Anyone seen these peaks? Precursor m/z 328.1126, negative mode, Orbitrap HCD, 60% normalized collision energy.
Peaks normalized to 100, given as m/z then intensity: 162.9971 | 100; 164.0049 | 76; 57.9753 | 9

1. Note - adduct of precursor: [M-H]-
2. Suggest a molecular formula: C17H19N3O2S
3. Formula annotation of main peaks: 164.0049 C7H4N2OS-; 162.9971 C7H3N2OS-
4. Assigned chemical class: Organoheterocyclic compounds / Benzimidazoles
5. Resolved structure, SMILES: COc1ccc2nc(SCc3ncc(C)c(OC)c3C)[nH]c2c1
6. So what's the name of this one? Ufiprazole
